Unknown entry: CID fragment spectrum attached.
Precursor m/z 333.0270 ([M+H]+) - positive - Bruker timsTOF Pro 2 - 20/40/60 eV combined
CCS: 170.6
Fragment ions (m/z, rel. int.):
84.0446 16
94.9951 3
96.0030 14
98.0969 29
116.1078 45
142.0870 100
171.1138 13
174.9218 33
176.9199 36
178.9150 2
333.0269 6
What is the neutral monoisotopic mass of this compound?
332.0194
What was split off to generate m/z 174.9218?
C7H14N2O2
Which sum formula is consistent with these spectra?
C12H17BrN2O2S
Compute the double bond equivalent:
5
Structure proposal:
CC1CN(C(=O)NCc2cc(Br)cs2)CC(C)O1
